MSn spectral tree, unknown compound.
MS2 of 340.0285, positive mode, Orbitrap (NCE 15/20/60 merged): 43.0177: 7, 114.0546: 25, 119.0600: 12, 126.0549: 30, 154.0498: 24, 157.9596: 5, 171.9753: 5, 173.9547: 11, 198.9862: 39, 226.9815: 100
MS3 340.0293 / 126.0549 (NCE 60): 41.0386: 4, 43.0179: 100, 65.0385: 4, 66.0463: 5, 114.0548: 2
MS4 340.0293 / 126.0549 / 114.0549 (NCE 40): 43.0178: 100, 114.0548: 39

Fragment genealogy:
C13H15BrN3O3+, minus C7H7BrN2O gives C6H8NO2+, minus C gives C5H8NO2+
Precursor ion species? [M+H]+. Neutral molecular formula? C13H14BrN3O3. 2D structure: Cc1cc(COCC(=O)N(C)c2ccc(Br)cn2)no1.
